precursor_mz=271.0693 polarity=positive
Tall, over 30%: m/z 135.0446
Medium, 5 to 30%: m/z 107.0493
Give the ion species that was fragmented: [M+H]+. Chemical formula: C12H9F3N2O2. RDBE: 8. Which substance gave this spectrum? 4-{[3-(trifluoromethyl)-1H-pyrazol-1-yl]methyl}benzoic acid. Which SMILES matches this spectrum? O=C(O)c1ccc(Cn2ccc(C(F)(F)F)n2)cc1. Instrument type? Bruker timsTOF Pro 2. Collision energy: 20 eV. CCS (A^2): 155.8.
